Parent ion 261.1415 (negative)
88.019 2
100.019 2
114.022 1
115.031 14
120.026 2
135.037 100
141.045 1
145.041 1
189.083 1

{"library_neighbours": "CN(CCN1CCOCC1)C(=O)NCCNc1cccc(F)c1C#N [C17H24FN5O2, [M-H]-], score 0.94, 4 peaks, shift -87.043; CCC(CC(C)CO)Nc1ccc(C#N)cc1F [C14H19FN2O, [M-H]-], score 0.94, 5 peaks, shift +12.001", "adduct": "[M-H]-", "formula": "C15H19FN2O", "rdbe": "7", "smiles": "CC(C)C(O)C1(CNc2ccc(C#N)cc2F)CC1", "instrument": "Bruker timsTOF Pro 2", "collision_energy": "40 eV", "ccs": "163.3"}
